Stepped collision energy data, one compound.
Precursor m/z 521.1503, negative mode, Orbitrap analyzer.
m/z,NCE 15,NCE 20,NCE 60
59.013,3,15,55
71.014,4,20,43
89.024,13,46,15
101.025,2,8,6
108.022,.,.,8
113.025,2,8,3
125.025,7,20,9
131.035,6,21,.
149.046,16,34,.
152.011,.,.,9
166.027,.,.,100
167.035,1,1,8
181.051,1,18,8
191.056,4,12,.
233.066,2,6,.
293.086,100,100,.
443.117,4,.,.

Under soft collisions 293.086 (C11H17O9-) leads; under hard collisions 166.027 (C8H6O4-) leads.
ADDUCT: [M+HCOO]-
FRAGMENTS: 293.086 C11H17O9-, 191.056 C7H11O6-, 181.051 C9H9O4-, 166.027 C8H6O4-, 149.046 C5H9O5-, 131.035 C5H7O4-, 125.025 C6H5O3-, 89.024 C3H5O3-
FORMULA: C20H28O13
SMILES: COC(=O)c1ccc(OC)cc1OC1OC(COC2OCC(O)C(O)C2O)C(O)C(O)C1O
NAME: Primeverin
